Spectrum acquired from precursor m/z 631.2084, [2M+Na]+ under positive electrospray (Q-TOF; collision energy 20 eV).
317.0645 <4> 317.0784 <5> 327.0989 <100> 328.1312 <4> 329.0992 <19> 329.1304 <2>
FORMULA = C15H17ClN4O
PRECURSOR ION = C30H34Cl2N8NaO2+
